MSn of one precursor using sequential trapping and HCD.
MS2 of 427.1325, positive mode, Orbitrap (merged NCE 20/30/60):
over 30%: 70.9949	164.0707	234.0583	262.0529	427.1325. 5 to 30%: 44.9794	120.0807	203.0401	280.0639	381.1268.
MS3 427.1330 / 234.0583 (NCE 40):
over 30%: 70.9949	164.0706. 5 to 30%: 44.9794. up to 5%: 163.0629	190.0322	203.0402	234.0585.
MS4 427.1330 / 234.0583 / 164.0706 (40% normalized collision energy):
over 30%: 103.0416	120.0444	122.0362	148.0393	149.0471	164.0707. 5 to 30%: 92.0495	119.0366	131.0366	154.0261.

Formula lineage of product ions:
C22H23N2O5S+, minus C10H11NO3 gives C12H12NO2S+, minus C3H2S gives C9H10NO2+
Question: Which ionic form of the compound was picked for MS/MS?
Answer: [M+H]+
Question: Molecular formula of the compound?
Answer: C22H22N2O5S
Question: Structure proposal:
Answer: COc1ccc(-c2nc(CC(=O)NC(Cc3ccccc3)C(=O)O)cs2)cc1OC
